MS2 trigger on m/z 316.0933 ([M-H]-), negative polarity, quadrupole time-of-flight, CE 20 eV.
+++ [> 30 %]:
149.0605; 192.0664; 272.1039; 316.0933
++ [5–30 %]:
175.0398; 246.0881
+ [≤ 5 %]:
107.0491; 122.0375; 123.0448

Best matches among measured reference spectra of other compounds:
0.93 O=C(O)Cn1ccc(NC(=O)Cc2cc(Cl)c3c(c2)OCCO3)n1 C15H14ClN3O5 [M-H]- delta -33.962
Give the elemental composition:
C15H15N3O5
Unsaturation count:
10
Top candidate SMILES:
O=C(O)Cn1ccc(NC(=O)Cc2ccc3c(c2)OCCO3)n1
